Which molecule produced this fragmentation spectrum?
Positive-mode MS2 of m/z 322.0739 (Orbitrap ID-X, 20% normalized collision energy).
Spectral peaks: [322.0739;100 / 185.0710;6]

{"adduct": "[M+H]+", "formula": "C18H12ClN3O", "name": "4-[5-(3-chlorophenyl)-1,3,4-oxadiazol-2-yl]-2-methylquinoline", "smiles": "Cc1cc(-c2nnc(-c3cccc(Cl)c3)o2)c2ccccc2n1"}
